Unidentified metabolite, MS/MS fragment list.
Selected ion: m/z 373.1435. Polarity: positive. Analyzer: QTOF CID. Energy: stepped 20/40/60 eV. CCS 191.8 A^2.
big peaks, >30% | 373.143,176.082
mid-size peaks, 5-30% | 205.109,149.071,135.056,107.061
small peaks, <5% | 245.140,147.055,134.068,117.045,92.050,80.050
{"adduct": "[M+H]+", "formula": "C19H21ClN4O2", "smiles": "Cc1oc2nc(CN3CCC(Oc4cccc(Cl)c4)C3)nc(N)c2c1C"}
